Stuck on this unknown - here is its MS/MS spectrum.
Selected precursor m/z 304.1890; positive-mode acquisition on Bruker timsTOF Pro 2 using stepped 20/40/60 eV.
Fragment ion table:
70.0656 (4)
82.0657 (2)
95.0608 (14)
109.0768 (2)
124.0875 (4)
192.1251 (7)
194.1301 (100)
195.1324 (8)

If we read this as [M+H]+, the neutral should be 304.1890 - 1.0073 = 303.1817 Da.
Exam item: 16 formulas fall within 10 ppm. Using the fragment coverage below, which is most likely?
C11H22FN7O2 -0.6 ppm, 94%
C12H26N5O2P -2.3 ppm, 89%
C14H21N7O +3.2 ppm, 94%
Candidate C14H21N7O preferred (+3.2 ppm, RDBE 8); candidates such as C11H22FN7O2 achieve the same coverage only with more heteroatom kinds.
Fragments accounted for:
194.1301 C10H16N3O+, loss of C4H6N4
192.1251 C9H14N5+, loss of C5H8N2O
124.0875 C6H10N3+, loss of C8H12N4O
95.0608 C5H7N2+, loss of C9H15N5O
70.0656 C4H8N+, loss of C10H14N6O; pyrrolinium (proline/pyrrolidine immonium)
Fragmentation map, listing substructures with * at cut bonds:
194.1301 *CN1CCCC1c1noc(C(C)C)n1
192.1251 *C1CCCN1Cc1nnnn1C1CC1
70.0656 *C1CCCN1*
This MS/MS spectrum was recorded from C(C)(C)c1nc(C2CCCN2Cc2nnnn2C2CC2)no1, which has the formula C14H21N7O.
